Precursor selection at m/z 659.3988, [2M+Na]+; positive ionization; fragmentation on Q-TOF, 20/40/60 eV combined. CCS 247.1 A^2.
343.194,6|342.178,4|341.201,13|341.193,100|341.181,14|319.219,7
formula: C17H26N4O2
rdbe: 7
